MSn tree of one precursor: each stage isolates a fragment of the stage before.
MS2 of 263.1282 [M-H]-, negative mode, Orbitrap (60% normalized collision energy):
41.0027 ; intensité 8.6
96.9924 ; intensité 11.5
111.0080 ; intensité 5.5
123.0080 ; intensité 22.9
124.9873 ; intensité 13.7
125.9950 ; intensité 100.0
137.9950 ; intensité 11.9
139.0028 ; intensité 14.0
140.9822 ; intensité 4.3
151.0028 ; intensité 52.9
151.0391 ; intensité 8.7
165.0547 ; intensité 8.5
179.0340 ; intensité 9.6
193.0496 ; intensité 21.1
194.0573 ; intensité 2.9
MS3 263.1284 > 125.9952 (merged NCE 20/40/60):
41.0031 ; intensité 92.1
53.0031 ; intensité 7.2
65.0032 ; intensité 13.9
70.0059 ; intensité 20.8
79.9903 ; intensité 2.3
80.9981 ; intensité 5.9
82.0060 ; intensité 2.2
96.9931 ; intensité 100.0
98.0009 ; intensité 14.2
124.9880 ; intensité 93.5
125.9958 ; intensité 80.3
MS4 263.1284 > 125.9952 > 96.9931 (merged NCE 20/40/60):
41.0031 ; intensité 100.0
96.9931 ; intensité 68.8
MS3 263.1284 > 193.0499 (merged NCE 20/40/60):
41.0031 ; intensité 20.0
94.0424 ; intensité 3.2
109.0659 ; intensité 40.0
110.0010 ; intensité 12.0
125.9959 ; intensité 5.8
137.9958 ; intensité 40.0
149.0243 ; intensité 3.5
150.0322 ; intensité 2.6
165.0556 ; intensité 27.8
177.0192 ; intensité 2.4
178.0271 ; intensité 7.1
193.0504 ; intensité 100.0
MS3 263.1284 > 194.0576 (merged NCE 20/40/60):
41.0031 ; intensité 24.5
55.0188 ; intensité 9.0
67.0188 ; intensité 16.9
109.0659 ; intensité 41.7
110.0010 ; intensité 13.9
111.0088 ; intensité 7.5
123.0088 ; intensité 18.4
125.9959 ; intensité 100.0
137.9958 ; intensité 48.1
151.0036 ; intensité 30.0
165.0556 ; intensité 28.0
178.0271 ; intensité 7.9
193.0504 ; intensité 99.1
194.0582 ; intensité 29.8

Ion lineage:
C15H19O4- -(C10H17)-> C5H2O4- -(CHO)-> C4HO3-
C15H19O4- -(C5H10)-> C10H9O4-
C15H19O4- -(C5H9)-> C10H10O4-
1. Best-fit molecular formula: C15H20O4
2. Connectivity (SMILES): CC(C)=CCC1(CC=C(C)C)C(=O)C(O)=C(O)C1=O
3. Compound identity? hulupinic acid
